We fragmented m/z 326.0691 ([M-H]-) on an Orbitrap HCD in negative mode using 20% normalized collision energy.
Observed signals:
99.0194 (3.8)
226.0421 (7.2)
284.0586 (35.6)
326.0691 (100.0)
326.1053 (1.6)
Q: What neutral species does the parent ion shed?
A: C2H2O (ketene) to 284.0586
Q: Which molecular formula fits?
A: C17H14ClN3O2
Q: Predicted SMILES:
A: c12cc(Cl)ccc1[nH]c(C(=O)NNC(C)=O)c2-c1ccccc1
